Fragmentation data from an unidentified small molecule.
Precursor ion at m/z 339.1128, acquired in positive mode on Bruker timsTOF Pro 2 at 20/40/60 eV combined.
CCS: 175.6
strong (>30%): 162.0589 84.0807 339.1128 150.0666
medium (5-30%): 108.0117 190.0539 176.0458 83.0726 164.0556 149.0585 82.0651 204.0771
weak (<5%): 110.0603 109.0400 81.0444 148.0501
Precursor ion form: [M+H]+. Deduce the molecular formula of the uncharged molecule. C14H18N4O4S. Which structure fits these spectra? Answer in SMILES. Cc1noc2ncc(NC(=O)C3CCCN(S(C)(=O)=O)C3)cc12.
